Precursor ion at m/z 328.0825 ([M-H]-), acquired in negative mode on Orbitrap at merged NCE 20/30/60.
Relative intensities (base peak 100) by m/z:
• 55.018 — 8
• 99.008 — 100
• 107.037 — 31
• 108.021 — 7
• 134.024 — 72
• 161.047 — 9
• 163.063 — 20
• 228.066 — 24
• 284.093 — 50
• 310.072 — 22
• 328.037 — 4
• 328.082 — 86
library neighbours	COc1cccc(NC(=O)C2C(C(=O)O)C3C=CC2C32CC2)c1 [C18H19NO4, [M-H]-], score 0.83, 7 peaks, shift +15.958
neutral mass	329.0899
candidate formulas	C17H15NO6 (-0.5 ppm), C9H17ClFN5O5 (-1.4 ppm), C8H17F2N7OS2 (-1.9 ppm), C11H16N5O5P (+2.6 ppm), C18H16FNO2S (+3.6 ppm); 34 CHNOPSFCl formulas within 5 ppm
formula	C17H15NO6
groups	carboxylic acid; amide; benzene ring
smiles	O=C(O)CCC(=O)Nc1ccc(Oc2ccc3c(c2)OCO3)cc1
